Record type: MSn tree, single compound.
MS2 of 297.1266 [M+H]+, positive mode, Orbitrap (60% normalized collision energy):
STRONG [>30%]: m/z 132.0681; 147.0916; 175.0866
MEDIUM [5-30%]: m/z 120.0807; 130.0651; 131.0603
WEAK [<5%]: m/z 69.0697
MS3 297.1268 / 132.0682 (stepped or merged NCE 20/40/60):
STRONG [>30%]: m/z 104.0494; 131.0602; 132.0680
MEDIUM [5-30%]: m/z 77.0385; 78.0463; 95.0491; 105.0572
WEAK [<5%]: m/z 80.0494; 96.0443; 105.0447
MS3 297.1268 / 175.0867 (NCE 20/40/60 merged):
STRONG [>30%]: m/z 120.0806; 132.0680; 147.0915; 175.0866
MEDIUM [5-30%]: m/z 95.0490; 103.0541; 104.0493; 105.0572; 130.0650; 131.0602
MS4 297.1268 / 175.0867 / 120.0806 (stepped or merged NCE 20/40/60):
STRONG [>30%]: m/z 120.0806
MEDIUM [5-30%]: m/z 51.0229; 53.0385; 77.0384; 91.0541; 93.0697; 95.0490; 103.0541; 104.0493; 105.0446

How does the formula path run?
C14H21N2O3S+, minus C6H13O3S gives C8H8N2+
C14H21N2O3S+, minus C4H10O2S gives C10H11N2O+, minus C2HNO gives C8H10N+
Q: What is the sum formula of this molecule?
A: C14H20N2O3S
Q: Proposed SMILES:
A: Cc1cccc(C2=NC(C(C)C)CO2)c1NS(C)(=O)=O
